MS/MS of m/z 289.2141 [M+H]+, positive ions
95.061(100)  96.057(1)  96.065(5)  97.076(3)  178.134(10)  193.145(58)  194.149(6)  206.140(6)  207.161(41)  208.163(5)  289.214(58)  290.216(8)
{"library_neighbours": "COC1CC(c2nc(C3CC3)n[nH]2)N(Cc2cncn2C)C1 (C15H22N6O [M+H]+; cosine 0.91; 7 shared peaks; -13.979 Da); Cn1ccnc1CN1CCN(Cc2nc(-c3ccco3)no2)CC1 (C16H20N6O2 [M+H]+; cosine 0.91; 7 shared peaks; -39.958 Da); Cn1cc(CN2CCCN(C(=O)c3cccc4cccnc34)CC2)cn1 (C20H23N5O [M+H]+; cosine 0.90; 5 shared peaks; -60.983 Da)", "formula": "C15H24N6", "smiles": "CC(C)c1nc(C2CCCCN2Cc2cncn2C)n[nH]1", "name": "1-[(1-methyl-1H-imidazol-5-yl)methyl]-2-[5-(propan-2-yl)-1H-1,2,4-triazol-3-yl]piperidine", "instrument": "Bruker timsTOF Pro 2", "collision_energy": "20 eV", "ccs": "172.8"}
